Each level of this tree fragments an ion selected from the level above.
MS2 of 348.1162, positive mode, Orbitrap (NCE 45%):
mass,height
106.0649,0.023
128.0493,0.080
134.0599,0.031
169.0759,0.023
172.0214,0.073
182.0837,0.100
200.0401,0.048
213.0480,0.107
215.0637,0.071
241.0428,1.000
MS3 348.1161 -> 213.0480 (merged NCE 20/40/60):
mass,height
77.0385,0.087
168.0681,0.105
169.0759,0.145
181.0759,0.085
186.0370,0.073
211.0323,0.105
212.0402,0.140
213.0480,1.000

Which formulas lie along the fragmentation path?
C20H18N3OS+ -(C8H9NO)-> C12H9N2S+
- Adduct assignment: [M+H]+
- Formula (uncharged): C20H17N3OS
- Exam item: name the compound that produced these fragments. 3-methyl-N-(2-methylphenyl)-1-phenyl-1H-thieno[2,3-c]pyrazole-5-carboxamide
- Propose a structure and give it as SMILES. Cc1ccccc1NC(=O)c1cc2c(C)nn(-c3ccccc3)c2s1
